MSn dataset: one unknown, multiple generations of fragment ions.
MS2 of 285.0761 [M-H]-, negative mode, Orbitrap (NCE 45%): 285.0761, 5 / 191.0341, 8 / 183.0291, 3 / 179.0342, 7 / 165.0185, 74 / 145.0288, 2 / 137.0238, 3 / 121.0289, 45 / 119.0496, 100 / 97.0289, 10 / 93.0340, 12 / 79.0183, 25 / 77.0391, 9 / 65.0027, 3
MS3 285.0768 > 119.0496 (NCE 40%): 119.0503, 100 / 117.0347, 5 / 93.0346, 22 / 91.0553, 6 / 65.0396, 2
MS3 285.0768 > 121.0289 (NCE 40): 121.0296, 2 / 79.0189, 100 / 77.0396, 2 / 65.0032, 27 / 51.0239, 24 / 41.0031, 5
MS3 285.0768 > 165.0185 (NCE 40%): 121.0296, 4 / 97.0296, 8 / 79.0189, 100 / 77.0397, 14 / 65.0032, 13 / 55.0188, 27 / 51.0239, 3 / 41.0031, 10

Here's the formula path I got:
C16H13O5- -(C8H6O4)-> C8H7O-
C16H13O5- -(C9H8O3)-> C7H5O2-
C16H13O5- -(C8H8O)-> C8H5O4-
Formula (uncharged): C16H14O5
State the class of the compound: Phenylpropanoids and polyketides / Flavonoids
What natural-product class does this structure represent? Shikimates and Phenylpropanoids; Flavonoids
Output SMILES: Cc1c(O)cc2c(c1O)C(=O)CC(c1ccc(O)cc1)O2
Identity: Poriol
Known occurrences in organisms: Pinus morrisonicola
